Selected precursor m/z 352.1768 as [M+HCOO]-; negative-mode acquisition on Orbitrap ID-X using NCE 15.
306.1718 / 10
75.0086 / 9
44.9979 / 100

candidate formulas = C17H25NO4 (+0.8 ppm), C10H25N7O2S (-1.5 ppm), C10H22F5N5 (-3.1 ppm), C18H21N5 (-3.6 ppm); 8 CHNOPSFCl formulas within 5 ppm
formula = C17H25NO4
neutral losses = CH2O2 (formic acid from the adduct) to 306.1718
smiles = COc1cccc(OCC(=O)NCC(O)C2CCCCC2)c1
